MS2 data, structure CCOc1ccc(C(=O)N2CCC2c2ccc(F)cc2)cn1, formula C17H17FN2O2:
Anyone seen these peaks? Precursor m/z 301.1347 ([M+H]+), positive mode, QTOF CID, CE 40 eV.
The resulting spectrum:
90.035:0.04 94.030:0.05 105.046:0.03 106.030:0.07 122.025:0.15(C6H4NO2+)
123.056:0.10 124.041:0.14(C6H6NO2+) 133.040:0.30 135.061:0.03(C9H8F+) 150.058:0.07
151.051:1.00(C7H7N2O2+) 179.082:0.05(C9H11N2O2+)
CCS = 169.8
